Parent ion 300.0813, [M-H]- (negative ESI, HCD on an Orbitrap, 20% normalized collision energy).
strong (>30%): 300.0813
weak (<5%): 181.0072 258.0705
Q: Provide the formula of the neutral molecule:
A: C15H15N3O2S
Q: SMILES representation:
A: CC(=O)Nc1nc(CC(=O)N2CCc3ccccc32)cs1
